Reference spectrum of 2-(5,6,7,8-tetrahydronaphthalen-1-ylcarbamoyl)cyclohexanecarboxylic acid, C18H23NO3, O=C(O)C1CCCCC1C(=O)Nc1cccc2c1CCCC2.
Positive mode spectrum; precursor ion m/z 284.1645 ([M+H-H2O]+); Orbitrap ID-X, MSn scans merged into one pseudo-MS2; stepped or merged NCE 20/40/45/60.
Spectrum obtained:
284.1645=1.000 174.0913=0.502 156.0806=0.435 146.0962=0.379 256.1697=0.243 130.0649=0.207 81.0695=0.189 131.0728=0.167 148.1119=0.153 154.0649=0.144 106.0649=0.130 128.0619=0.085
